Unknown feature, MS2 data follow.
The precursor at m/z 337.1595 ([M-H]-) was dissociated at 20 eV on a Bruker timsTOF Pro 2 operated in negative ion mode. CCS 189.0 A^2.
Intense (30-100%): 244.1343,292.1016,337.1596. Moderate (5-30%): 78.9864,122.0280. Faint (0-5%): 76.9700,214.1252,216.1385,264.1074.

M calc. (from [M-H]-): 337.1595 + 1.0073 = 338.1668 Da
Considering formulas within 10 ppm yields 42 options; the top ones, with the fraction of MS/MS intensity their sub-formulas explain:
C17H26N2O3S +1.1 ppm, 100%
C14H27FN2O4S -2.3 ppm, 99%
C11H27N6O2PS +4.1 ppm, 100%
C13H25F2N4O2P -4.6 ppm, 97%
C10H23FN8O2S +5.6 ppm, 100%
Fragment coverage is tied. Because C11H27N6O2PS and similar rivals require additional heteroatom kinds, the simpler C17H26N2O3S is chosen (+1.1 ppm; RDBE 6).
So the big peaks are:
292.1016 C15H18NO3S-, loss of dimethylamine or ethylamine (C2H7N)
214.1252 C14H16NO-, loss of C3H9NO2S
122.0280 C3H8NO2S-, loss of C14H17NO
78.9864 CH3O2S-, loss of C16H22N2O
Fragment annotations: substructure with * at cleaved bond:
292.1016 *S(=O)(=O)CC(=O)NCC1CCC(c2ccccc2)CC1
214.1252 *C(=O)NCC1CCC(c2ccccc2)CC1
122.0280 *CS(=O)(=O)N(C)C
78.9864 *CS(*)(=O)=O
Everything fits CN(C)S(=O)(=O)CC(=O)NCC1CCC(c2ccccc2)CC1, a C17H26N2O3S molecule.
